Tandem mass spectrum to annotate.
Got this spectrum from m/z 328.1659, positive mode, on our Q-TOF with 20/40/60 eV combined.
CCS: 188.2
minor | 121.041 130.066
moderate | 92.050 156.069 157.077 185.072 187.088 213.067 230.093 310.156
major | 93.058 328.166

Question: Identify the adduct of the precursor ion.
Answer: [M+H]+
Question: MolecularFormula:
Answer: C18H21N3O3
Question: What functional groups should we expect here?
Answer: amide, alcohol, pyridine
Question: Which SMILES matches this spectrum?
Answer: c1ccnc(C(=O)NC2CCC(O)CC2)c1OCc1ccncc1
